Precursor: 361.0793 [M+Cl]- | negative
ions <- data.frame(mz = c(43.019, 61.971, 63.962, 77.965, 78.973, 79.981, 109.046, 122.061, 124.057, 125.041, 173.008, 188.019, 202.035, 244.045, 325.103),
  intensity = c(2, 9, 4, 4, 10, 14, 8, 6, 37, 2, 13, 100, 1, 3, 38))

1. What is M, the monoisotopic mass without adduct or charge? 326.1100
2. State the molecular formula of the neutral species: C15H19FN2O3S
3. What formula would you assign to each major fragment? 325.103 C15H18FN2O3S-; 188.019 C7H7FNO2S-; 173.008 C7H6FO2S-; 79.981 H2NO2S-; 78.973 HNO2S-
4. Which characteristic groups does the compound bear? alcohol; sulfonamide; benzene ring; aryl fluoride
5. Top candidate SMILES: Cc1cc(S(=O)(=O)NCCC(O)c2cccn2C)ccc1F
6. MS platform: Orbitrap ID-X, MSn scans merged into one pseudo-MS2
7. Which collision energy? stepped or merged NCE 15/20/40/60
